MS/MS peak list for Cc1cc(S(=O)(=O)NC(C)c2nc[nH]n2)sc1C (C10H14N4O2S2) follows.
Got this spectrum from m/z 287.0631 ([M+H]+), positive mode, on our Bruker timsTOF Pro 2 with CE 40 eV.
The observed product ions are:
MID [5-30%] | 127.0219 99.0270 [C5H7S+] 111.0270 [C6H7S+] 174.9890 [C6H7O2S2+] 67.0553
HIGH [>30%] | 96.0563 [C4H6N3+]
